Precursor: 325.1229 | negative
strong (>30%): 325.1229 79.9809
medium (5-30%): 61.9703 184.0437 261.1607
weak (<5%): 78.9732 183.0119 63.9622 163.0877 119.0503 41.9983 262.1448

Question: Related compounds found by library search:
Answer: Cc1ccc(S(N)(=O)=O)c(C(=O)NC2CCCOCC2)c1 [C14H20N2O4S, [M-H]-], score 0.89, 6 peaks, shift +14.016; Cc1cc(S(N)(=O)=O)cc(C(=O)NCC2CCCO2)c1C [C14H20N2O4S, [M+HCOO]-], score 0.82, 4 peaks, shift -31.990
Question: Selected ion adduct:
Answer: [M-H]-
Question: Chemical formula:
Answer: C15H22N2O4S
Question: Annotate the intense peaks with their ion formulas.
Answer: 184.0437 C8H10NO2S-; 183.0119 C8H7O3S-; 79.9809 H2NO2S-; 78.9732 HNO2S-; 61.9703 NOS-
Question: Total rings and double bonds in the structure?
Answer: 6
Question: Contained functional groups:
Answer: amide, sulfonamide, benzene ring
Question: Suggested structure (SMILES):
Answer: C1CCC(NC(=O)c2cc(C)c(C)c(S(N)(=O)=O)c2)CCO1
Question: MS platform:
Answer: Orbitrap ID-X, MSn scans merged into one pseudo-MS2
Question: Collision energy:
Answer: NCE 20/40/45/60 merged
